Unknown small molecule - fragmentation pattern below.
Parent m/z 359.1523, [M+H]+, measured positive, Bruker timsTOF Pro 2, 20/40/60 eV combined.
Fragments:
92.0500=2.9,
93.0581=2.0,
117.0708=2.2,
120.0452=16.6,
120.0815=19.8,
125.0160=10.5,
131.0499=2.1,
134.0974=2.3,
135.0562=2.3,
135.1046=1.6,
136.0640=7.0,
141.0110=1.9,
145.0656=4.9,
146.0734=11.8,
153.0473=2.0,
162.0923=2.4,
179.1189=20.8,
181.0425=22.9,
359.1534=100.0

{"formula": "C20H23ClN2O2", "smiles": "CC(C)C(C(=O)NC1CCCOc2cc(Cl)ccc21)c1cccnc1"}
